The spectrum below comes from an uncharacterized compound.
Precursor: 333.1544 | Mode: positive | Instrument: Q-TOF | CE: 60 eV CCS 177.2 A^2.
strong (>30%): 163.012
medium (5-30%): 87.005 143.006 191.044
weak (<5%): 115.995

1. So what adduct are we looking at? [M+H]+
2. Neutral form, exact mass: 332.1460
3. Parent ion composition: C14H20F3N4O2+
4. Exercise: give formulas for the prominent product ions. 191.044 C7H6F3N2O+, 163.012 C5H2F3N2O+
5. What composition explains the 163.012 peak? C5H2F3N2O+
6. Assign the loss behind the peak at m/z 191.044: C7H14N2O
7. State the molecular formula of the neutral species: C14H19F3N4O2
8. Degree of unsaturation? 6
9. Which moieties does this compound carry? amide; tertiary amine; morpholine; pyrrolidine; pyrazole; trifluoromethyl
10. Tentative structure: CCn1cc(C(=O)N2CC3OCCN(C)C3C2)c(C(F)(F)F)n1
11. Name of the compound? 4-[(4aS,7aR)-4-methyl-octahydropyrrolo[3,4-b][1,4]oxazine-6-carbonyl]-1-ethyl-3-(trifluoromethyl)-1H-pyrazole
